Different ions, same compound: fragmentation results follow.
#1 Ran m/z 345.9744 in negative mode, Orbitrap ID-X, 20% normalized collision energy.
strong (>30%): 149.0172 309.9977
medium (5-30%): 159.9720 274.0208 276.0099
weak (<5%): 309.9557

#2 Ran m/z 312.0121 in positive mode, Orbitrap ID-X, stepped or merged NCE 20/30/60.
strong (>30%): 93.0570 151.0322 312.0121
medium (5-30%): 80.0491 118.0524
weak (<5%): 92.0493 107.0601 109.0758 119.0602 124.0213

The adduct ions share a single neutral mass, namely 311.0050 from 345.9744 as [M+Cl]-, 311.0048 from 312.0121 as [M+H]+.
{"formula": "C13H11Cl2N3S", "fragments": "from the [M+H]+ precursor, 151.0322 C7H7N2S+; 109.0758 C6H9N2+; 93.0570 C6H7N+; 80.0491 C5H6N+", "smiles": "S=C(NCc1ccncc1)Nc1ccc(Cl)cc1Cl", "name": "1-(2,4-dichlorophenyl)-3-(pyridin-4-ylmethyl)thiourea"}
